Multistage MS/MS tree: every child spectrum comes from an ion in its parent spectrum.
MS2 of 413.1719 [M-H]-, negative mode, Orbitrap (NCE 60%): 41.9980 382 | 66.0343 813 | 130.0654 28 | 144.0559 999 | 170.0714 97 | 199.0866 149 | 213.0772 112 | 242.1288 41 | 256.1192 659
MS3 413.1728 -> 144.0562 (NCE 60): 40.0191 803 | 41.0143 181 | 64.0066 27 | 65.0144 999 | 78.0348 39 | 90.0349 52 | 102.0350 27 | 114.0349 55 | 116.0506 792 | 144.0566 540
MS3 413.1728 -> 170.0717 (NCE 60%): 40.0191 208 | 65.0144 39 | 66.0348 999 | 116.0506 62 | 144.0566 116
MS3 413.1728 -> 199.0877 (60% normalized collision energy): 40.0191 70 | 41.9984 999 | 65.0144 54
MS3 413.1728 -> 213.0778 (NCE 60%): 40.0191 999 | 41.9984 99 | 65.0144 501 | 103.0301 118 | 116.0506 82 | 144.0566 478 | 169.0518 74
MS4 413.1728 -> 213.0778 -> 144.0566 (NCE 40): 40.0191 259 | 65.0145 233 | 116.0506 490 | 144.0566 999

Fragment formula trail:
C23H21N6O2- -(C15H15N3O2)-> C8H6N3-
C23H21N6O2- -(C11H10N4O)-> C12H11N2O-
C23H21N6O2- -(C12H12N2O)-> C11H9N4O- -(C3H3NO)-> C8H6N3-
1. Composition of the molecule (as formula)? C23H22N6O2
2. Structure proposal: C1CN(C(=O)Cc2c[nH]c3ccccc23)CCN1C(=O)c1cc(-c2ccncc2)n[nH]1
3. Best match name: 2-(1H-INDOL-3-YL)-1-{4-[5-(PYRIDIN-4-YL)-1H-PYRAZOLE-3-CARBONYL]PIPERAZIN-1-YL}ETHAN-1-ONE
